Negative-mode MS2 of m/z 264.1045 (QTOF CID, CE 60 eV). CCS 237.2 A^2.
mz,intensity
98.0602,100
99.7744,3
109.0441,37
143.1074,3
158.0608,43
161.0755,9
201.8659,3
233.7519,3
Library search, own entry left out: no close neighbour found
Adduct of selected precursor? [M-H]-
Predicted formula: C14H16FNO3
What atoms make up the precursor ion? C14H15FNO3-
Substructure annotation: carboxylic acid, amide, benzene ring, aryl fluoride
What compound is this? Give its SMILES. CN(CCc1ccc(F)cc1)C(=O)C1CC1C(=O)O
